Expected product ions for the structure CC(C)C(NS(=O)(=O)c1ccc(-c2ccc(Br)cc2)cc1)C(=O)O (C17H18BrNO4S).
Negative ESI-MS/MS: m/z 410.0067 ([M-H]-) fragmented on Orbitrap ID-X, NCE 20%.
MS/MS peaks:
strong (>30%): 294.942 410.005
medium (5-30%): 309.953
